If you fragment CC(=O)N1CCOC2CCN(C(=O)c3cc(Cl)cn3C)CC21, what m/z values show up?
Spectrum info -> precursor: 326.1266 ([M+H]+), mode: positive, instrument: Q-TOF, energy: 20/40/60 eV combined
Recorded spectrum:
{"peaks": [[78.035,5],[87.000,7],[112.076,3],[114.011,13],[142.006,100],[151.087,3],[167.120,3],[169.098,15],[211.108,72],[284.118,3],[326.127,15]]}
Ion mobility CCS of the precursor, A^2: 171.5
